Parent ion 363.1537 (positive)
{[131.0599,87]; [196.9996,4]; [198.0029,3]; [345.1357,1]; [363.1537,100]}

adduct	[M+H]+
formula	C17H17F3N6
fragments	131.0599 C8H7N2+
rdbe	11
smiles	C1CN(Cc2cn3ccccc3n2)CCN1c1cc(C(F)(F)F)ncn1
instrument	Orbitrap ID-X
collision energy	20% (normalized)
